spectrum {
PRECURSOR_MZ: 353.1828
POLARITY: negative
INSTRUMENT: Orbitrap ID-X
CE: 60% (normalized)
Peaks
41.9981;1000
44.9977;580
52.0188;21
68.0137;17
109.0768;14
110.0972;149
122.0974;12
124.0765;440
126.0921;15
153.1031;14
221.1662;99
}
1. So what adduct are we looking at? [M+HCOO]-
2. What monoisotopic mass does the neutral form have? 308.1848
3. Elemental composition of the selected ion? C16H25N4O5-
4. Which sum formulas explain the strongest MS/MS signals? 124.0765 C7H10NO-, 41.9981 CNO-
5. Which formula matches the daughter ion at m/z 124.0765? C7H10NO-
6. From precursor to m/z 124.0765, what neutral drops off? C9H15N3O4
7. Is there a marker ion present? 41.9981 = cyanate
8. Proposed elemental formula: C15H24N4O3
9. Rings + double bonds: 6
10. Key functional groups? urea, pyrimidine
11. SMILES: CC(C)(C)n1cc(CNC(=O)NCC2CCC2)c(=O)[nH]c1=O
